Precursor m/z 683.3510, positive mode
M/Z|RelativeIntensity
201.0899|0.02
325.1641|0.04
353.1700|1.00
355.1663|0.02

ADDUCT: [2M+Na]+
FORMULA: C16H22N6O2
SMILES: C1CCN(c2cnn(C)c2)C(=O)C1n1cc(CC(O)C2CC2)nn1
INSTRUMENT: Bruker timsTOF Pro 2
COLLISION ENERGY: 40 eV
CCS: 247.5
